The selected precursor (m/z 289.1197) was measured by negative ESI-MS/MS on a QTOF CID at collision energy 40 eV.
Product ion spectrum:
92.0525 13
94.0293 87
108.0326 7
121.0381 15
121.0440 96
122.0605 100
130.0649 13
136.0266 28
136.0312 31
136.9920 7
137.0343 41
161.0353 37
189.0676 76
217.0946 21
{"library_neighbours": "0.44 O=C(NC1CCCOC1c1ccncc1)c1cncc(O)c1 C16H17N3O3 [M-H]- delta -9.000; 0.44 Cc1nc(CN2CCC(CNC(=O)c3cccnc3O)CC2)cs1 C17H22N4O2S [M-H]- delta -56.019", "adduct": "[M-H]-", "formula": "C15H18N2O4", "smiles": "O=C(NC1CC1C1CC1C(=O)O)c1coc(C2CCC2)n1"}
